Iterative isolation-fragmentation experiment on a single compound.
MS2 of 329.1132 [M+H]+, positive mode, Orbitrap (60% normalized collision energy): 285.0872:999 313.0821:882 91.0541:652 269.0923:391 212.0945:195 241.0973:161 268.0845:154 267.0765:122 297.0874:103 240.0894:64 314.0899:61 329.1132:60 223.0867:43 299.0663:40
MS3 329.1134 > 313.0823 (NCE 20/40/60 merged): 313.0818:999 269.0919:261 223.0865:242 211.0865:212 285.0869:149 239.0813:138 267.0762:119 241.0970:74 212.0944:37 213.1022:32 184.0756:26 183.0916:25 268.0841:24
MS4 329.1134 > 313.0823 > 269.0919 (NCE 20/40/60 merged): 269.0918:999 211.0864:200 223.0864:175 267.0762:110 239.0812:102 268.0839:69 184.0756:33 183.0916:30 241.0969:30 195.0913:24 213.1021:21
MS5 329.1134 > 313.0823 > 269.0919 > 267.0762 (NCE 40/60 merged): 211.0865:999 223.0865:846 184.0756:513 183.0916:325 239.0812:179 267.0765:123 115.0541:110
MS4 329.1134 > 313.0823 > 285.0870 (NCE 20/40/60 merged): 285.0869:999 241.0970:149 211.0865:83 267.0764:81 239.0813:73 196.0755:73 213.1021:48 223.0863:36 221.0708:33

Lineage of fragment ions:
C17H17N2O5+ -(CH4)-> C16H13N2O5+ -(CO2)-> C15H13N2O3+ -(H2)-> C15H11N2O3+
C17H17N2O5+ -(CH4)-> C16H13N2O5+ -(CO)-> C15H13N2O4+
Q: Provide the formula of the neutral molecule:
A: C17H16N2O5
Q: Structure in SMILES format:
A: COc1cc2nc(O)c3c(C)nc(C)c(C(=O)O)c3c2cc1OC
